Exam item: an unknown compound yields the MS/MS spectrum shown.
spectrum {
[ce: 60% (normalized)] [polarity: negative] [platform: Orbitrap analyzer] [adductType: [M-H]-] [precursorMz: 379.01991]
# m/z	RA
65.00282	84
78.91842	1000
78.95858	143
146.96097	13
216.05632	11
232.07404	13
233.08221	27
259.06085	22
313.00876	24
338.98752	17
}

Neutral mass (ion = [M-H]-): 379.01991 + 1.0073 = 380.0272 Da.
Elemental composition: C18H13BrN4O, -0.2 ppm, RDBE 14.
Key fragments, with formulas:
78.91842 Br-, loss of C18H12N4O; bromide
65.00282 C4HO-, loss of C14H11BrN4
Substructure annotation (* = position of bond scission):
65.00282 *C(=O)C#CC
Classification: Diazanaphthalenes / Benzodiazines
The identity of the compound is CC#CC(=O)Nc1ccc2ncnc(Nc3cccc(Br)c3)c2c1, formula C18H13BrN4O.
